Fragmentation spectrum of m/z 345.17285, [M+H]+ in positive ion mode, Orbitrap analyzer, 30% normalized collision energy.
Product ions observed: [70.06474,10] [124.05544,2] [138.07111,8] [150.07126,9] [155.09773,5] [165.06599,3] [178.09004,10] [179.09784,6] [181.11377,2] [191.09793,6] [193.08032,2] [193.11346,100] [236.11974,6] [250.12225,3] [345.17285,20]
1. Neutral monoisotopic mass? 344.1649
2. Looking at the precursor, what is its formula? C18H22FN4O2+
3. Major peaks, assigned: 236.11974 C12H15FN3O+; 193.11346 C11H14FN2+; 191.09793 C11H12FN2+; 179.09784 C10H12FN2+; 178.09004 C10H11FN2+; 150.07126 C9H9FN+; 138.07111 C8H9FN+; 70.06474 C4H8N+
4. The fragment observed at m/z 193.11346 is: C11H14FN2+
5. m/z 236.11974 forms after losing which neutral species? C6H7NO
6. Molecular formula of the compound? C18H21FN4O2
7. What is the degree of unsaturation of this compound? 10
8. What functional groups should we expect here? amide; tertiary amine; aniline nitrogen; benzene ring; piperazine; furan; aryl fluoride
9. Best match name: 2-[4-(4-fluorophenyl)-1-piperazinyl]-N'-[1-(2-furyl)ethylidene]acetohydrazide
10. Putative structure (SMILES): CC(=NNC(=O)CN1CCN(c2ccc(F)cc2)CC1)c1ccco1
